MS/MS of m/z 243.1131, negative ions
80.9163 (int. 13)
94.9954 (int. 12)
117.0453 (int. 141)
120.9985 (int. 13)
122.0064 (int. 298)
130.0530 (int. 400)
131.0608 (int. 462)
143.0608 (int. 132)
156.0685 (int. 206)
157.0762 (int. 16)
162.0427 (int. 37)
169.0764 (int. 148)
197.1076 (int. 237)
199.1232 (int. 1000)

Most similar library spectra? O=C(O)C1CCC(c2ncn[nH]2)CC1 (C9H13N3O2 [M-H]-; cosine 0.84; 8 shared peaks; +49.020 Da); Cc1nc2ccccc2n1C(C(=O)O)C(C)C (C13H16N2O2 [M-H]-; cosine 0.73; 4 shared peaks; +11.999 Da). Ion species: [M-H]-. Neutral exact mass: 244.1212. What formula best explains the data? C14H16N2O2. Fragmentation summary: 199.1232 C13H15N2-, 131.0608 C8H7N2-, 130.0530 C8H6N2-. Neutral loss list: CO2 (carbon dioxide) to 199.1232. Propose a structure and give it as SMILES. O=C(O)C1CCCCC1c1nc2ccccc2[nH]1. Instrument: Orbitrap ID-X. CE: 60% (normalized).
